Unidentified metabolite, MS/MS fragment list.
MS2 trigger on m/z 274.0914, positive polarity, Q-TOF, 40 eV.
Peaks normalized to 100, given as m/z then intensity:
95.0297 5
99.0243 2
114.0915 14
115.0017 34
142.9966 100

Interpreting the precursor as [M+H]+ gives M = 274.0914 - 1.0073, i.e. 273.0841 Da.
Candidates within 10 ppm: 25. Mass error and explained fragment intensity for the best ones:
C12H16FNO3S +2.3 ppm, 100%
C11H15NO7 -2.7 ppm, 95%
C8H15F3N3O2P -4.7 ppm, 100%
Both C12H16FNO3S and C8H15F3N3O2P annotate the same product ions, yet the formula is C12H16FNO3S (+2.3 ppm, RDBE 5).
Assign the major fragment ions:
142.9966 C6H4FOS+, loss of C6H13NO2
115.0017 C5H4FS+, loss of C7H13NO3
114.0915 C6H12NO+, loss of C6H5FO2S
95.0297 C6H4F+, loss of C6H13NO3S
Best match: c1(S(=O)(=O)CCC(=O)NCCC)ccc(F)cc1 [C12H16FNO3S]
Caveat: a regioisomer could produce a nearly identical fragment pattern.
